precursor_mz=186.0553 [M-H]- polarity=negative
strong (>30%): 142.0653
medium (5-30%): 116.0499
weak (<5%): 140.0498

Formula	C11H9NO2
Fragments	142.0653 C10H8N-; 140.0498 C10H6N-; 116.0499 C8H6N-
Class	Organoheterocyclic compounds / Indoles and derivatives
Smiles	O=C(O)C=Cc1c[nH]c2ccccc12
Name	3-Indoleacrylic acid
Reported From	Chondria atropurpurea
Instrument	Orbitrap ID-X
Collision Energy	NCE 60%
